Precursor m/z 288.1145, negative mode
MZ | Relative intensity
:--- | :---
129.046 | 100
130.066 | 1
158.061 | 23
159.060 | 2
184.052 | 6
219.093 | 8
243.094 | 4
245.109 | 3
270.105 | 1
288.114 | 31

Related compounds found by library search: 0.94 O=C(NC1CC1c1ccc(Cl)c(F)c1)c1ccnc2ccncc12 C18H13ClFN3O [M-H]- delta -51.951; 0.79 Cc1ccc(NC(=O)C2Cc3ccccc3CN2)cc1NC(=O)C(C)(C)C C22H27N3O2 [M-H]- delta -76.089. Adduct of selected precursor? [M-H]-. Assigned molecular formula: C18H15N3O. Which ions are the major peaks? 184.052 C10H6N3O-; 158.061 C10H8NO-; 129.046 C8H5N2-. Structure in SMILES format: O=C(NC1CC1c1ccccc1)c1ccnc2ccncc12. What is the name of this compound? N-(2-phenylcyclopropyl)-1,6-naphthyridine-4-carboxamide. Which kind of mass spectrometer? Bruker timsTOF Pro 2. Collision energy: 20 eV. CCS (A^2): 173.8.
